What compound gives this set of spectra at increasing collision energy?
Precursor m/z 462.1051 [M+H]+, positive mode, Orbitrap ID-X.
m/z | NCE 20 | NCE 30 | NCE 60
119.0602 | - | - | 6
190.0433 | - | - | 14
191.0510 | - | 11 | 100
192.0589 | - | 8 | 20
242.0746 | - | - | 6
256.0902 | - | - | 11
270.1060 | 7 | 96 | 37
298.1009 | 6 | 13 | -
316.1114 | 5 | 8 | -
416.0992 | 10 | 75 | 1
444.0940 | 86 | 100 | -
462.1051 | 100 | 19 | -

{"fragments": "444.0940 C22H20ClFN3O2S+; 416.0992 C21H20ClFN3OS+; 298.1009 C16H16N3OS+; 270.1060 C15H16N3S+; 256.0902 C14H14N3S+; 192.0589 C9H10N3S+; 190.0433 C9H8N3S+", "formula": "C22H21ClFN3O3S", "smiles": "O=C(O)C1(Cc2cccc(Nc3nccs3)n2)CCC(Oc2cccc(Cl)c2F)CC1"}
